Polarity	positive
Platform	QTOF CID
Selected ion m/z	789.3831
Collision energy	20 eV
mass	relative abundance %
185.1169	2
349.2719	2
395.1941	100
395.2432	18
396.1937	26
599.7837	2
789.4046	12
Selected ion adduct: [2M+H]+. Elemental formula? C21H25F3N2O2.
